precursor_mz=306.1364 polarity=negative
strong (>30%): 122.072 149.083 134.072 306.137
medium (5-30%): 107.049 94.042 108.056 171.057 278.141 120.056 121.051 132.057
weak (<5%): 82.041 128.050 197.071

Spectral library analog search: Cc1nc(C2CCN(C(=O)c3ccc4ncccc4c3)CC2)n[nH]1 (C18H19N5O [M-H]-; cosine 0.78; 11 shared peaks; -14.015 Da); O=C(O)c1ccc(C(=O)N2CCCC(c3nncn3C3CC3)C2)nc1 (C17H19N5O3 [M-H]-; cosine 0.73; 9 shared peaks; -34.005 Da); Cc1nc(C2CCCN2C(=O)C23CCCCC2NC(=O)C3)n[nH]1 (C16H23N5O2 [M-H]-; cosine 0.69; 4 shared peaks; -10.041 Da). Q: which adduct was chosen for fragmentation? [M-H]-. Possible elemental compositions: C11H22ClF4N3 (-0.5 ppm), C17H17N5O (+1.2 ppm), C14H18FN5O2 (-2.5 ppm); 25 CHNOPSFCl formulas within 10 ppm. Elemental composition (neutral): C17H17N5O. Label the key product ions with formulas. 278.141 C16H16N5-; 171.057 C10H7N2O-; 149.083 C7H9N4-; 134.072 C7H8N3-; 122.072 C6H8N3-; 120.056 C6H6N3-; 108.056 C5H6N3-; 94.042 C4H4N3-. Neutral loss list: CO (carbon monoxide) to 278.141. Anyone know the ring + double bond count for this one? 12. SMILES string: O=C(c1ccc2ccccc2n1)N1CCC(c2nnc[nH]2)CC1. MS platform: Bruker timsTOF Pro 2. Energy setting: 40 eV. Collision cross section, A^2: 182.6.
